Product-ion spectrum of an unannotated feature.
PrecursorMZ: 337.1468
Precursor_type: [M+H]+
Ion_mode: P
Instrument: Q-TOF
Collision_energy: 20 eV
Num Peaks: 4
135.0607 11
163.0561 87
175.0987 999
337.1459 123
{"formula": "C19H17FN4O", "smiles": "Cn1cnnc1-c1ccccc1NC(=O)C1CC1c1cccc(F)c1"}
